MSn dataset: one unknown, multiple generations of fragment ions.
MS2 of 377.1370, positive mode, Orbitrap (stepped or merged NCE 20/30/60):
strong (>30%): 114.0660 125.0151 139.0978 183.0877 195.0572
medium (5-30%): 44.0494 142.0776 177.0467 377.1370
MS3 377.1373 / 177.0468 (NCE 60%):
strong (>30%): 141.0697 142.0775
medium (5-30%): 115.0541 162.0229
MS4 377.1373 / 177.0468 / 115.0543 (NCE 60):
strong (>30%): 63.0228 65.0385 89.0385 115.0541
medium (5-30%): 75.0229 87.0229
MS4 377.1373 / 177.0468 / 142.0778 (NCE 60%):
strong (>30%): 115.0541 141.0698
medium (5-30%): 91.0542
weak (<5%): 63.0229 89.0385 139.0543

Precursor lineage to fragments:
C18H22ClN4O3+, minus C7H12N4O3 gives C11H10Cl+, minus C2H3Cl gives C9H7+
C18H22ClN4O3+, minus C7H12N4O3 gives C11H10Cl+, minus Cl gives C11H10+
Adduct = [M+H]+
Formula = C18H21ClN4O3
Smiles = Cc1nnc2n1CC(C(=O)O)N(C(=O)CC(C)Cc1ccc(Cl)cc1)C2
